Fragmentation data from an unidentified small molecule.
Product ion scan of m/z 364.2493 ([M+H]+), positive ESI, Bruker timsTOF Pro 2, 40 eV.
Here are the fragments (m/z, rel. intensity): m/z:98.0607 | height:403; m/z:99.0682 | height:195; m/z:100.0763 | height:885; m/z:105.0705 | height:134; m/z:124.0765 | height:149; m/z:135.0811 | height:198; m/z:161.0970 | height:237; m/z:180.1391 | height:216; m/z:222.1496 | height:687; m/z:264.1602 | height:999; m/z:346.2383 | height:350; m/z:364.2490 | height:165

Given [M+H]+, one obtains M = 364.2493 - 1.0073 = 363.2420 Da.
A 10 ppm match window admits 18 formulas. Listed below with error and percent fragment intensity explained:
C14H33N7O2S +1.0 ppm, 72%
C21H33NO4 +2.9 ppm, 100%
C19H35F2NOS +3.5 ppm, 72%
C15H34N5O3P +5.8 ppm, 72%
C14H30FN7O3 +7.2 ppm, 72%
C21H33NO4 (+2.9 ppm, RDBE 6) gives the best fit to the product ions.
Annotated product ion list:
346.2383 C21H32NO3+, loss of water (H2O)
264.1602 C15H22NO3+, loss of C6H12O
222.1496 C13H20NO2+, loss of C8H14O2
180.1391 C11H18NO+, loss of C10H16O3
161.0970 C11H13O+, loss of C10H21NO3
100.0763 C5H10NO+, loss of C16H24O3; methylene-morpholinium
98.0607 C5H8NO+, loss of C16H26O3
Parts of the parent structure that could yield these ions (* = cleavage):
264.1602 *C1COCCN1CC(O)COc1c(C)cccc1C
222.1496 *CCN(*)CC(O)COc1c(C)cccc1C
180.1391 *CN1CCOCC1C1CCCCC1*
161.0970 *CC(*)COc1c(C)cccc1C
Annotated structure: 2-{4-[3-(2,6-dimethylphenoxy)-2-hydroxypropyl]morpholin-3-yl}cyclohexan-1-ol (C21H33NO4), Cc1cccc(C)c1OCC(O)CN1CCOCC1C1CCCCC1O
